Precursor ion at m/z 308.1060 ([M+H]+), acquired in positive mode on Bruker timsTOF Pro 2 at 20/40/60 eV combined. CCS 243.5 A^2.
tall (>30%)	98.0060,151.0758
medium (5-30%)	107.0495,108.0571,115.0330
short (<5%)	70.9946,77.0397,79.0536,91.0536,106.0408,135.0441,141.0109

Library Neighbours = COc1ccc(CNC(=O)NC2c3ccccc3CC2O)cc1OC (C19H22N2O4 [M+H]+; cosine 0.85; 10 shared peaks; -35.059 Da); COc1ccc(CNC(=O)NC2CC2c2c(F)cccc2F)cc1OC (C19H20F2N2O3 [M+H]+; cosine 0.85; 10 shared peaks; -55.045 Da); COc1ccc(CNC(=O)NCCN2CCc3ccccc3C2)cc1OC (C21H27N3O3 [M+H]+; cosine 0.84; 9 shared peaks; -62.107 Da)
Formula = C14H17N3O3S
Diagnostic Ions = 107.0495 = hydroxybenzyl; 91.0536 = benzyl/tropylium; 77.0397 = phenyl
Smiles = COc1ccc(CNC(=O)NCc2cscn2)cc1OC
